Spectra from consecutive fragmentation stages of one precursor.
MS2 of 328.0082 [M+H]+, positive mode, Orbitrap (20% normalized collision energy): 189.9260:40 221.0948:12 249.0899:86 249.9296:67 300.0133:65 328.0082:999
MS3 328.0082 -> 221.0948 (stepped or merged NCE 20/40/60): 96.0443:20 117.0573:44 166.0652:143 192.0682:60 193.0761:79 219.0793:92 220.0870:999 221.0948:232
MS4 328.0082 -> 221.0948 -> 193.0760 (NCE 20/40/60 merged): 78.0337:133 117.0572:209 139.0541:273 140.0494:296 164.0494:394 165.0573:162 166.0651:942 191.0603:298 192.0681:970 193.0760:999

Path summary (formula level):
C15H11BrN3O+ -(CBrO)-> C14H11N3+ -(CH2N)-> C13H9N2+
FORMULA	C15H10BrN3O
CLASS	Indoles
SMILES	O=C1Cc2c([nH]c3ccc(Br)cc23)-c2ncccc2N1
NAME	1-Azakenpaullone
